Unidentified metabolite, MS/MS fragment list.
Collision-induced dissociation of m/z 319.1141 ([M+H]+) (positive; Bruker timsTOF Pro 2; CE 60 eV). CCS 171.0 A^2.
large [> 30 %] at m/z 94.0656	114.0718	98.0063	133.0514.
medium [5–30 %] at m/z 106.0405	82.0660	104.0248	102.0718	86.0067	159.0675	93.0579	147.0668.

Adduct [M+H]+ -> M = 319.1141 - 1.0073 = 318.1068 Da
Formula: C14H15FN6S, +1.7 ppm, RDBE 10 (one of 62 candidates at 10 ppm).
Formulas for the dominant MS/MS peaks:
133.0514 C6H5N4+, loss of C8H11FN2S
114.0718 C6H9FN+, loss of C8H7N5S
106.0405 C5H4N3+, loss of C9H12FN3S
104.0248 C5H2N3+, loss of C9H14FN3S
98.0063 C4H4NS+, loss of C10H12FN5
94.0656 C6H8N+, loss of C8H8FN5S
82.0660 C5H8N+, loss of C9H8FN5S
Which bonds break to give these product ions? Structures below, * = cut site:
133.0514 *CNc1cnc(C#N)cn1
114.0718 *CC1CC(F)CN1C*
106.0405 *c1cnc(C#N)cn1
104.0248 *c1cnc(C#N)cn1
Answer: C14H15FN6S, N#Cc1cnc(NCC2CC(F)CN2Cc2nccs2)cn1
